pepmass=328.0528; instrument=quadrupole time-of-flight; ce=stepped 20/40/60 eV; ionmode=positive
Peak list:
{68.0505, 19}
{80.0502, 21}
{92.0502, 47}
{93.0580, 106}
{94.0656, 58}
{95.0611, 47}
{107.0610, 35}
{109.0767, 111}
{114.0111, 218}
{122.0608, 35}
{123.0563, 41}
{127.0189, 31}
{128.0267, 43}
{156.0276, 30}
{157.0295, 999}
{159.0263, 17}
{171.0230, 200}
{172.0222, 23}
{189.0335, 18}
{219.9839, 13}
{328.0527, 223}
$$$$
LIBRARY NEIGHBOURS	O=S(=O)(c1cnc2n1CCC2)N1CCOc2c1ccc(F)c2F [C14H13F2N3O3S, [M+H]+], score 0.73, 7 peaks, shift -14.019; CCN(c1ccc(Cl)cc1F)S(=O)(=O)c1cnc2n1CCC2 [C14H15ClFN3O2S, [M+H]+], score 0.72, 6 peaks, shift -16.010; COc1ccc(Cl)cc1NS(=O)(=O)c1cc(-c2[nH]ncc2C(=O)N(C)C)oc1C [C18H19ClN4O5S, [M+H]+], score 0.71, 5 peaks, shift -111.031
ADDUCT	[M+H]+
FORMULA	C13H14ClN3O3S
FRAGMENTS	171.0230 C6H7N2O2S+, 114.0111 C5H5ClN+, 109.0767 C6H9N2+
GROUPS	methoxy; aniline nitrogen; sulfonamide; benzene ring; imidazole; aryl chloride
SMILES	COc1cc(NS(=O)(=O)c2cnc3n2CCC3)ccc1Cl
